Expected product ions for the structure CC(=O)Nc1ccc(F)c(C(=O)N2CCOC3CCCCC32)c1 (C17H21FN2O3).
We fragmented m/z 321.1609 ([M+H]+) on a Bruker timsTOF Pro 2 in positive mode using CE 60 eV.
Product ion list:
+++ (above 30% of base peak):
83.029	110.040	180.046
++ (5-30%):
90.034	111.024	124.056	138.036	139.019	152.051
+ (below 5%):
97.045
Collision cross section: 174.6
